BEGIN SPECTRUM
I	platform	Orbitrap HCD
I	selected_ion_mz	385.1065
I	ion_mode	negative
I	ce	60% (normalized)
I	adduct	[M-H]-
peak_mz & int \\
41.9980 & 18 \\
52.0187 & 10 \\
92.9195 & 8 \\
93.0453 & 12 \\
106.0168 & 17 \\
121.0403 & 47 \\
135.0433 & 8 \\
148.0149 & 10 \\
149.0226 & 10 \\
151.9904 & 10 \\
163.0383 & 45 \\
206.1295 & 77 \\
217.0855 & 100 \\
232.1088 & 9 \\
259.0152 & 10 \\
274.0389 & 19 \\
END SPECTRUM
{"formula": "C19H19ClN4O3", "smiles": "Cn1cc(C(=O)NC2CCCC2)c2[nH]c(=O)n(-c3ccc(Cl)cc3)c(=O)c21"}
